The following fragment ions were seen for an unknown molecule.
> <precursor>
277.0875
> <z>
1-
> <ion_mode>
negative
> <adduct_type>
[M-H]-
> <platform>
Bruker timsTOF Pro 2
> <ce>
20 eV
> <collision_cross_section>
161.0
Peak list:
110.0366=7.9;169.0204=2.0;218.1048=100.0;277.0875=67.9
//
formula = C11H14N6OS
smiles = Cc1cnn(C2CN(CC(=O)Nc3nncs3)C2)c1
name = 2-[3-(4-methyl-1H-pyrazol-1-yl)azetidin-1-yl]-N-(1,3,4-thiadiazol-2-yl)acetamide
